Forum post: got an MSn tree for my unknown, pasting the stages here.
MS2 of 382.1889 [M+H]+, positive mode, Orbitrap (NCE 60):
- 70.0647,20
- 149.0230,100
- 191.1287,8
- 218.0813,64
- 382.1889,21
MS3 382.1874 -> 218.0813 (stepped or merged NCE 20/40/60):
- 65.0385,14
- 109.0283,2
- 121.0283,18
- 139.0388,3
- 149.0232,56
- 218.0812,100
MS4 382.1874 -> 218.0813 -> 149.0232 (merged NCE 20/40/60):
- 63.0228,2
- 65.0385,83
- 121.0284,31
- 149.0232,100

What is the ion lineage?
C20H24N5O3+ -(C8H12N4)-> C12H12NO3+ -(C4H7N)-> C8H5O3+
formula	C20H23N5O3
smiles	CCC1CN2C=NC(N3CCN(C(=O)c4ccc5c(c4)OCO5)CC3)=CC2=N1
